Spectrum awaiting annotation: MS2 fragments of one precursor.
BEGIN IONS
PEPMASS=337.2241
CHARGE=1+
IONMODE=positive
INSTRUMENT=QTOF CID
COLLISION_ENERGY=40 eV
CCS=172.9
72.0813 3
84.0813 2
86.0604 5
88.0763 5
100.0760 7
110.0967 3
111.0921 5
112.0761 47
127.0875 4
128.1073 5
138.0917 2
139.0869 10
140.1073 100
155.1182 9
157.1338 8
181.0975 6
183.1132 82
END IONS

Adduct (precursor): [M+H]+. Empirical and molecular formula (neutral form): C17H28N4O3. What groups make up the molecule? lactam, tertiary amine, urea, morpholine. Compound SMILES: O=C(NCC1CC(=O)N(C2CC2)C1)NCC1(N2CCOCC2)CC1.
